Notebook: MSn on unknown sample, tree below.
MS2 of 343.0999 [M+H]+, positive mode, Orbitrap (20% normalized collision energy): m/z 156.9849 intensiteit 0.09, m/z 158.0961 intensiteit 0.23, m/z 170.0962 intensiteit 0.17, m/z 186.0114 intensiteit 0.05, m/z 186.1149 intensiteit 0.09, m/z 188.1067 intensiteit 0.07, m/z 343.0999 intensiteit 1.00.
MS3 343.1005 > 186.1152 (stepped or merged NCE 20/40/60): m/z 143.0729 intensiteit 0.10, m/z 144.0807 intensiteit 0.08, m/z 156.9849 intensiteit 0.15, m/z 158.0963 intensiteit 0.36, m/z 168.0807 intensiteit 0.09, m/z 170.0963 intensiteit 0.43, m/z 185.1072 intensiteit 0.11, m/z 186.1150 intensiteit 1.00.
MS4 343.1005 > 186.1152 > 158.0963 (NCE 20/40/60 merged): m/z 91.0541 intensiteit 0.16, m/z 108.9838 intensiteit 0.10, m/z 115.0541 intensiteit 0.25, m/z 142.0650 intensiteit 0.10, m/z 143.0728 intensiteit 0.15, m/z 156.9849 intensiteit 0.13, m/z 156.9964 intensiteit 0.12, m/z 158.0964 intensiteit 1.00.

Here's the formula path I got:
C19H17ClFN2O+ -(C7H3ClFO)-> C12H14N2+ -(CH2N)-> C11H12N+
FORMULA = C19H16ClFN2O
NAME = (2-CHLORO-5-FLUOROPHENYL)(1-METHYL-1,3,4,6-TETRAHYDRO-5H-AZEPINO[5,4,3-CD]INDOL-5-YL)METHANONE
SMILES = Cn1cc2c3c(cccc31)CN(C(=O)c1cc(F)ccc1Cl)CC2
